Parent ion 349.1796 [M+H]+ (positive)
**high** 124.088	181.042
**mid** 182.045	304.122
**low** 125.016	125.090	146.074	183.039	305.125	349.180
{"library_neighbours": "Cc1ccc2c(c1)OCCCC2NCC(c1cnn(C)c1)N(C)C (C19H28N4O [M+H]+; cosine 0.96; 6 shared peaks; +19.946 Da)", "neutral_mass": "348.1717", "candidate_formulas": "C18H25ClN4O (+1.8 ppm), C17H25N4O2P (+2.3 ppm), C11H22ClFN10 (+6.3 ppm); 52 CHNOPSFCl formulas within 10 ppm", "formula": "C18H25ClN4O", "fragments": "304.122 C16H19ClN3O+; 181.042 C10H10ClO+; 124.088 C6H10N3+", "groups": "secondary amine, tertiary amine, benzene ring, pyrazole, aryl chloride", "smiles": "c1cc2c(cc1Cl)OCCCC2NCC(c1cnn(C)c1)N(C)C", "instrument": "Bruker timsTOF Pro 2", "collision_energy": "20 eV", "ccs": "181.0"}
